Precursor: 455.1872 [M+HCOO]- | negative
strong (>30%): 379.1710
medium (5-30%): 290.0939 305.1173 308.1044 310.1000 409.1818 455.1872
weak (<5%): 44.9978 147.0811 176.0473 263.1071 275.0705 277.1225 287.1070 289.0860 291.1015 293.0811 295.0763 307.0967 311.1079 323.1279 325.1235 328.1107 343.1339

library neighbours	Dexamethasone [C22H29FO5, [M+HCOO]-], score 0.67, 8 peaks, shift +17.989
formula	C22H28F2O5
fragments	409.1818 C22H27F2O5-; 379.1710 C21H25F2O4-
neutral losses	CH2O2 (formic acid from the adduct) to 409.1818
smiles	CC1CC2C3CC(F)C4=CC(=O)C=CC4(C)C3(F)C(O)CC2(C)C1(O)C(=O)CO
instrument	Orbitrap ID-X
collision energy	NCE 15/20/60 merged
